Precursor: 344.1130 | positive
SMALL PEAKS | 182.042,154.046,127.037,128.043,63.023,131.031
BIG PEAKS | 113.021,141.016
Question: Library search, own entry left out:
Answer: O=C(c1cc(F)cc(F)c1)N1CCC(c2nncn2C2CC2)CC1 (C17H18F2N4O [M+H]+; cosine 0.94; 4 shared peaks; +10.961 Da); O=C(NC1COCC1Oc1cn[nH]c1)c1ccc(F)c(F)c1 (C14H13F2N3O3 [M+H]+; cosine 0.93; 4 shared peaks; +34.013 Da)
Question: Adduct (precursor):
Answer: [M+H]+
Question: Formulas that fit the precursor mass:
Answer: C16H19F2NO3S (+1.0 ppm), C11H14FN7O5 (+4.9 ppm), C13H19Cl2N7 (-6.3 ppm); 72 CHNOPSFCl formulas within 10 ppm
Question: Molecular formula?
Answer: C16H19F2NO3S
Question: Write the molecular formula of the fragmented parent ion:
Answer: C16H20F2NO3S+
Question: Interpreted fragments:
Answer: 141.016 C7H3F2O+; 113.021 C6H3F2+
Question: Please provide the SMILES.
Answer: O=C(c1cc(F)cc(F)c1)N(C1CCCC1)C1CCS(=O)(=O)C1
Question: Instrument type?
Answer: Bruker timsTOF Pro 2
Question: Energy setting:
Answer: 60 eV
Question: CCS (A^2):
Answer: 175.0
